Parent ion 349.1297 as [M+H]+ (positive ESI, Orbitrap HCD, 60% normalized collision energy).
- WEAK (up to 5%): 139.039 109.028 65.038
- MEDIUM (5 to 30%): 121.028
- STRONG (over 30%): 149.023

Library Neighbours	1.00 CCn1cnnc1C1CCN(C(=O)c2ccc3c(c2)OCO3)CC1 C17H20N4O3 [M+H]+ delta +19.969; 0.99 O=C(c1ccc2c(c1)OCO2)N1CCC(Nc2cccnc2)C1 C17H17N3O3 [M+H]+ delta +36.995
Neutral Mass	348.1222
Formula	C19H16N4O3
Fragments	149.023 C8H5O3+; 121.028 C7H5O2+; 65.038 C5H5+
Smiles	O=C(c1ccc2c(c1)OCO2)N1CCn2c(nnc2-c2ccccc2)C1
